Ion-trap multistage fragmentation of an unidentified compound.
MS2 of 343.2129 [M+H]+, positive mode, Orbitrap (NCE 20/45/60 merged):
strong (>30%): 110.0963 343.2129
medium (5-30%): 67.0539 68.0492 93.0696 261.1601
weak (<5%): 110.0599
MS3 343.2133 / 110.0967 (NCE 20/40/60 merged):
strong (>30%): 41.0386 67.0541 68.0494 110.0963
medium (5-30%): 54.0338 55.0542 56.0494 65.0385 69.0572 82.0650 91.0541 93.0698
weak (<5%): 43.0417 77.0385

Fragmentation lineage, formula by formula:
C19H27N4O2+, minus C12H15N3O2 gives C7H12N+
Write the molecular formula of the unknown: C19H26N4O2. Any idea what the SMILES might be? Cc1cnn(C2CC3CCC(C2)N3C(=O)CCc2c(C)noc2C)c1.
